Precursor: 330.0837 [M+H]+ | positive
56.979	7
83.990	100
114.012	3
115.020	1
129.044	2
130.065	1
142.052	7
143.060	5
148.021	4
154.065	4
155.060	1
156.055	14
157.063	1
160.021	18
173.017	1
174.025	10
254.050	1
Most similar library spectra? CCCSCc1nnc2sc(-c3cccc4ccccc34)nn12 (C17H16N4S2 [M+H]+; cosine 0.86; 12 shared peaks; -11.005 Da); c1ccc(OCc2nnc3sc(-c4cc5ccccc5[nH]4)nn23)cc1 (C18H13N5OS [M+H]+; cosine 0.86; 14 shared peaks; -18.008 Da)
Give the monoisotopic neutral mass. 329.0769
Assigned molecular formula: C15H15N5S2
What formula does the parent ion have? C15H16N5S2+
Major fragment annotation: 56.979 C2HS+
Deduced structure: c1(-c2nn3c(CSCCC)nnc3s2)cc2ccccc2[nH]1
Which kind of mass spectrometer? Orbitrap ID-X
Collision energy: NCE 60%
